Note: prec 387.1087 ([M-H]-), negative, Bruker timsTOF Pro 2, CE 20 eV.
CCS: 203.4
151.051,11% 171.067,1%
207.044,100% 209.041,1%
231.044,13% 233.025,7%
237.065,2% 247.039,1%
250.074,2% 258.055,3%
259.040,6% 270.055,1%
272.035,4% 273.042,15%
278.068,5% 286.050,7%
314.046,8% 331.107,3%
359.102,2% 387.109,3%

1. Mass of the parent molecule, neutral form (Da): 388.1163
2. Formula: C16H17ClN8O2
3. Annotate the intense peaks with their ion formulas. 286.050 C13H9ClN5O-; 233.025 C10H6ClN4O-; 207.044 C9H8ClN4-
4. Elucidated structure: Cc1nc(-c2ccc(NC(=O)c3cn(CC(=O)N(C)C)nn3)cc2Cl)n[nH]1
